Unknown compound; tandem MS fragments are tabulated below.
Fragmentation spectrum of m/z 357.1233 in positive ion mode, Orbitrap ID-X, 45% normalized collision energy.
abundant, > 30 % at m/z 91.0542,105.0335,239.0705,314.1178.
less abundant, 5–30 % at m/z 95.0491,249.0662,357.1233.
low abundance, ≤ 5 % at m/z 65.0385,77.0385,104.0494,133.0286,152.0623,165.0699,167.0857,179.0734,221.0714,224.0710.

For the [M+H]+ case the neutral comes to 357.1233 - 1.0073 = 356.1160 Da.
Mass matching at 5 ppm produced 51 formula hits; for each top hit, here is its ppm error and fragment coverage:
C22H16N2O3 -0.2 ppm, 100%
C13H18FN6O3P -0.5 ppm, 100%
C12H14F2N8O3 +0.9 ppm, 100%
C14H18ClFN6O2 -1.0 ppm, 99%
C15H16N8OS -2.1 ppm, 99%
Coverage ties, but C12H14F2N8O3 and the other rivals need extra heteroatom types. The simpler C22H16N2O3 is right (-0.2 ppm; RDBE 16).
Key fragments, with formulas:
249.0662 C15H9N2O2+, loss of C7H8O
105.0335 C7H5O+, loss of C15H12N2O2; benzoyl
95.0491 C6H7O+, loss of C16H10N2O2
91.0542 C7H7+, loss of C15H10N2O3; benzyl/tropylium
Substructures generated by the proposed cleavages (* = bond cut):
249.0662 *C(=O)c1cccc(-c2nnc(-c3ccccc3)o2)c1
105.0335 *OCc1ccccc1
91.0542 *Cc1ccccc1
Assigned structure O=C(OCc1ccccc1)c1cccc(-c2nnc(-c3ccccc3)o2)c1; molecular formula C22H16N2O3.
Isomers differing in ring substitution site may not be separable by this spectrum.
